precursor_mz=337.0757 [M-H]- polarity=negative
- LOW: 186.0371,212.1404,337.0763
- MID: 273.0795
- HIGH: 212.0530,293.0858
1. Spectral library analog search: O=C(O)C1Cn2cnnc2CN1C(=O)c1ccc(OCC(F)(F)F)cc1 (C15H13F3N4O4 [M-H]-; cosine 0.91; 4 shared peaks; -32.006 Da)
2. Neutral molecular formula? C14H12F2N4O4
3. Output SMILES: O=C(O)C1Cn2cnnc2CN1C(=O)c1cccc(OC(F)F)c1
4. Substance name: 7-[3-(difluoromethoxy)benzoyl]-5H,6H,7H,8H-[1,2,4]triazolo[4,3-a]pyrazine-6-carboxylic acid
5. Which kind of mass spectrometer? Bruker timsTOF Pro 2
6. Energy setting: 20 eV
7. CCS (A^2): 170.7
